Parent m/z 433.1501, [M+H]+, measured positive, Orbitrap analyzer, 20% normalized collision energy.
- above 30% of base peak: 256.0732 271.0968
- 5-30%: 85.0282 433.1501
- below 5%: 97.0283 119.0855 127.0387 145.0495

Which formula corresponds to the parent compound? C22H24O9. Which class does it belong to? Benzenoids / Anthracenes. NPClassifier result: Polyketides > Polycyclic aromatic polyketides > Anthraquinones and anthrones. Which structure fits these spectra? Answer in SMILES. COc1c(O)ccc2c1C(=O)c1c(O)cc(C)cc1C2C1OC(CO)C(O)C(O)C1O. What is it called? Homonataloin B.
